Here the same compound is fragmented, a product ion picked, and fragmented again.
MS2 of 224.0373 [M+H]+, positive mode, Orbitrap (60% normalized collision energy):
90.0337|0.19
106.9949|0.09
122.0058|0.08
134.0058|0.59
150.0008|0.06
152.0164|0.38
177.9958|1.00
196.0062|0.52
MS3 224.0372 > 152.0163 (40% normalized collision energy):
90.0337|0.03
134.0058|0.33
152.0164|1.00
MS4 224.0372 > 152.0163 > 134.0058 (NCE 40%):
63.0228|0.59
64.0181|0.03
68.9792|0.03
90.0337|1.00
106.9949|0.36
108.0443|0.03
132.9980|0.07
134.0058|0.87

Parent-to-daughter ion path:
C10H10NO3S+ -(C3H4O2)-> C7H6NOS+ -(H2O)-> C7H4NS+
FORMULA: C10H9NO3S
SMILES: CCOc1ccnc2sc(C(=O)O)cc12
NAME: 4-Ethoxythieno[2,3-b]pyridine-2-carboxylic acid
